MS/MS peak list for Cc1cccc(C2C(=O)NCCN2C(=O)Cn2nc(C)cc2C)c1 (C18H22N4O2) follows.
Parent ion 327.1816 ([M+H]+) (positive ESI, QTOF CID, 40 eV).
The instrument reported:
ABUNDANT, over 30%: 109.076 | LESS ABUNDANT, 5 to 30%: 180.113; 105.070; 97.076 | LOW ABUNDANCE, up to 5%: 179.130; 163.123; 146.097; 137.071; 120.081; 79.055; 72.045
